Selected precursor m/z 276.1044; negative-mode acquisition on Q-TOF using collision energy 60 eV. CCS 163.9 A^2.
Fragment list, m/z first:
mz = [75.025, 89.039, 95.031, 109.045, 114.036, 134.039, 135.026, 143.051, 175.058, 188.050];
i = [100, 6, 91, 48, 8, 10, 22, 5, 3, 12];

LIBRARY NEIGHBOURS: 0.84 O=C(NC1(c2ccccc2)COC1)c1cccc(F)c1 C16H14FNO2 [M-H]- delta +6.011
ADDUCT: [M-H]-
CANDIDATE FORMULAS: C15H16FNO3 (+0.9 ppm), C11H15N7S (+2.6 ppm), C13H15F4NO (+9.7 ppm); 22 CHNOPSFCl formulas within 10 ppm
FORMULA: C15H16FNO3
FRAGMENTS: 109.045 C7H6F-; 95.031 C6H4F-; 75.025 C6H3-
SMILES: OC(=O)C1CC1C(=O)N(Cc1cccc(F)c1)C1CC1
